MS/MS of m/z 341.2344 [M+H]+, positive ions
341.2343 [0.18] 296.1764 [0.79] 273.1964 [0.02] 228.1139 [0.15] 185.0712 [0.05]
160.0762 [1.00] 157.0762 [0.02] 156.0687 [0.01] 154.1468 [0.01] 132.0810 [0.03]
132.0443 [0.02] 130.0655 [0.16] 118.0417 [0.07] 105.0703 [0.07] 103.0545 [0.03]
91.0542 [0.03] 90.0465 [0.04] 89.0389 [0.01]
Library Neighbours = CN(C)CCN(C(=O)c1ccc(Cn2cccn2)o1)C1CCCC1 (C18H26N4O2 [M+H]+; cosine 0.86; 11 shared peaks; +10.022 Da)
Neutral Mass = 340.2263
Formula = C20H28N4O
Fragments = 296.1764 C18H22N3O+, 228.1139 C13H14N3O+, 185.0712 C11H9N2O+
Neutral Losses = C2H7N (dimethylamine or ethylamine) to 296.1764
Groups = amide; tertiary amine; benzene ring; imidazole
Name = N-cyclopentyl-N-[2-(dimethylamino)ethyl]-4-[(1H-imidazol-1-yl)methyl]benzamide
Smiles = C1CCC(N(CCN(C)C)C(=O)c2ccc(Cn3ccnc3)cc2)C1
Instrument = Bruker timsTOF Pro 2
Collision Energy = stepped 20/40/60 eV
Ccs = 193.4
